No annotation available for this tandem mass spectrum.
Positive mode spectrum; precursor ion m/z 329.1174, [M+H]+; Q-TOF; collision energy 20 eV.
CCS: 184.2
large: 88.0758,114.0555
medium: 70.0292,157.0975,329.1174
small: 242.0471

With [M+H]+ as the ion type, we get M = 329.1174 - 1.0073 = 328.1101.
67 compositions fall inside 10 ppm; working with C14H20N2O5S (+2.5 ppm; RDBE 6).
Interpretation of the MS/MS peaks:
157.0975 C7H13N2O2+, loss of C7H8O3S
114.0555 C5H8NO2+, loss of C9H13NO3S
88.0758 C4H10NO+, loss of C10H11NO4S
70.0292 C3H4NO+, loss of C11H17NO4S
Assign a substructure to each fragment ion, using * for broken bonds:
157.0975 *CCNC(=O)N1CCOCC1
114.0555 *C(=O)N1CCOCC1
88.0758 *N1CCOCC1
70.0292 *CCNC(*)=O
Everything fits CS(=O)(=O)c1ccc(OCCNC(=O)N2CCOCC2)cc1, a C14H20N2O5S molecule.
